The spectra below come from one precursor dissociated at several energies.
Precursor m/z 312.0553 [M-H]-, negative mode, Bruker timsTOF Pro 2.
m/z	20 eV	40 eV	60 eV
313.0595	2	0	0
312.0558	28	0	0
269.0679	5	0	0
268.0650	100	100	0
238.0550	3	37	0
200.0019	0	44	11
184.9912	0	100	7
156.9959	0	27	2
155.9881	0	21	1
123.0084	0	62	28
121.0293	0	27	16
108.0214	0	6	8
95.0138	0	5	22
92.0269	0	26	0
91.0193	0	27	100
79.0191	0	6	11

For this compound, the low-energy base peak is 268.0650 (C12H14NO4S-) and the high-energy base peak is 91.0193 (C6H3O-).
Question: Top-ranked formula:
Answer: C13H15NO6S
Question: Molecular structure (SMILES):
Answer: O=C(O)C1CCCN(S(=O)(=O)c2cccc3c2OCO3)C1
